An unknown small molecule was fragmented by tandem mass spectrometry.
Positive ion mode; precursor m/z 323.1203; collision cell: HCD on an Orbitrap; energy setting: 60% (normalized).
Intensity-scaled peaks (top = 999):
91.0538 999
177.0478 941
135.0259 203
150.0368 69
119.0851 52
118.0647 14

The [M+H]+ assignment implies a neutral mass of 323.1203 - 1.0073 = 322.1130 Da.
formula_candidates=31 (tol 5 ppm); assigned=C19H18N2OS; error=-3.0 ppm; rdbe=12
Identify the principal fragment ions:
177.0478 C9H9N2S+, loss of C10H10O
119.0851 C9H11+, loss of C10H8N2OS
91.0538 C7H7+, loss of C12H12N2OS; benzyl/tropylium
Fragmentation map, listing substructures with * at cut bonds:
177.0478 *Nc1nc(-c2ccccc2)cs1
119.0851 *C(CC)c1ccccc1
91.0538 *C(*)c1ccccc1
Identity: 2-phenyl-N-(4-phenyl-1,3-thiazol-2-yl)butanamide, C19H18N2OS, structure CCC(C(=O)Nc1nc(-c2ccccc2)cs1)c1ccccc1.
